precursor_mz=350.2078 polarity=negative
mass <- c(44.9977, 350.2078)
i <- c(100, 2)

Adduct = [M+HCOO]-
Candidate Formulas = C12H28ClN7 (+0.4 ppm), C17H27N3O2 (-2.4 ppm), C10H24FN9O (+2.7 ppm), C10H27N9S (-4.6 ppm)
Formula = C17H27N3O2
Smiles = O=C(NCC1=CCCCC1)NC1CCN(C(=O)C2CC2)CC1
Name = 3-[(cyclohex-1-en-1-yl)methyl]-1-(1-cyclopropanecarbonylpiperidin-4-yl)urea
Instrument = Orbitrap ID-X
Collision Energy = NCE 15
